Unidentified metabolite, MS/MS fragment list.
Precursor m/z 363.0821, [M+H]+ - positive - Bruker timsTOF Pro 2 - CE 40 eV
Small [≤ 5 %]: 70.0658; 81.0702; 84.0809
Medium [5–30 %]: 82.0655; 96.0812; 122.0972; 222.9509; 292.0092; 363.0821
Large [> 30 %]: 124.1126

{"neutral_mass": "362.0742", "precursor_ion": "C16H20BrN4O+", "fragments": "292.0092 C12H11BrN3O+; 222.9509 C8H4BrN2O+; 124.1126 C8H14N+; 122.0972 C8H12N+; 96.0812 C6H10N+; 84.0809 C5H10N+; 82.0655 C5H8N+", "diagnostic_ions": "84.0809 = tetrahydropyridinium (piperidine type)", "formula": "C16H19BrN4O", "rdbe": "9", "groups": "amide; tertiary amine; benzene ring; piperidine; pyrazole; aryl bromide", "smiles": "O=C(NC1CCN(C2CC2)CC1)c1n[nH]c2ccc(Br)cc12"}
